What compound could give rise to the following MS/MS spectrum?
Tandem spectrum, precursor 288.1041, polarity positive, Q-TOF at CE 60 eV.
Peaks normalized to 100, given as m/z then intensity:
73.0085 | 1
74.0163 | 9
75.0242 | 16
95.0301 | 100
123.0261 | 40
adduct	[M+H]+
neutral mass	287.0958
precursor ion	C16H15FNO3+
formula	C16H14FNO3
groups	amide, benzene ring, aryl fluoride
smiles	O=C(Nc1ccc2c(c1)OCCCO2)c1ccc(F)cc1
